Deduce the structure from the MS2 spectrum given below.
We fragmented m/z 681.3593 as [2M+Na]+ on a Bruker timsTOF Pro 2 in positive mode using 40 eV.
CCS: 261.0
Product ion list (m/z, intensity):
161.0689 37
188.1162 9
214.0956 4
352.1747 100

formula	C17H23N5O2
smiles	COc1ccc(C)nc1NC(=O)NCc1ccn(C2CCCC2)n1
